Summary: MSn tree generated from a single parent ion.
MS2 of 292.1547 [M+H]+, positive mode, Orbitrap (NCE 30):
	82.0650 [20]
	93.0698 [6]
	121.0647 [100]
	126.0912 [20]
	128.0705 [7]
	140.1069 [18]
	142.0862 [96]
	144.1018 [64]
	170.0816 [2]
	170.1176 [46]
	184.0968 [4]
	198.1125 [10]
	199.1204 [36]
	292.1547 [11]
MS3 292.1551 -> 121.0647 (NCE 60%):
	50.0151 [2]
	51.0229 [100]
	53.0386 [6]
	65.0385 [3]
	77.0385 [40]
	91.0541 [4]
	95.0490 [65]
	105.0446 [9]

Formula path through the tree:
C16H22NO4+ -(C8H13NO3)-> C8H9O+
1. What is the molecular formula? C16H21NO4
2. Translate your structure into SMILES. CC(Oc1ccccc1)C(=O)N1CCC(CC(=O)O)CC1
